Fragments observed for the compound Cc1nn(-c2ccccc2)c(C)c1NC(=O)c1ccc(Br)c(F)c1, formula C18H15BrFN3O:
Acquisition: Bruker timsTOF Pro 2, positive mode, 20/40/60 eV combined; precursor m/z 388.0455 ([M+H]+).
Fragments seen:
# mz|I|Ion
118.0659|7|
171.0926|5|
172.9405|21|C6H3BrF+
187.1111|4|
200.9366|48|C7H3BrFO+
370.0367|6|C18H14BrFN3+
388.0460|100|C18H16BrFN3O+
Collision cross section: 189.1
